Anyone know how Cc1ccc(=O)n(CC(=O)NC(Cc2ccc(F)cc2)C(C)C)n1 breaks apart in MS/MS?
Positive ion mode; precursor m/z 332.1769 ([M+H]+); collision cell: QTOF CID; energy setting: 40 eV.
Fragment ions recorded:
      m/z       int       Ion
=============================
  95.0606      0.05   C5H7N2+
 105.0451      0.03   C6H5N2+
 109.0451      0.13    C7H6F+
 123.0557      1.00  C6H7N2O+
 151.0506      0.09 C7H7N2O2+
